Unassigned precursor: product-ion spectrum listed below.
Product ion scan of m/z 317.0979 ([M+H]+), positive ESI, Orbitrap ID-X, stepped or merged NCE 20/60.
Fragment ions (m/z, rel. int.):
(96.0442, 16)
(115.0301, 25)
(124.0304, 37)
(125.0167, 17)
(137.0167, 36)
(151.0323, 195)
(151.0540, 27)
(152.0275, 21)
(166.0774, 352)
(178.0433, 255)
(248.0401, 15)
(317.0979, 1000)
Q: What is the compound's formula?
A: C14H13FN6S
Q: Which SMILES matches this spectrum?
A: Fc1cnc(N2CCN(c3nc4cnccc4s3)CC2)nc1
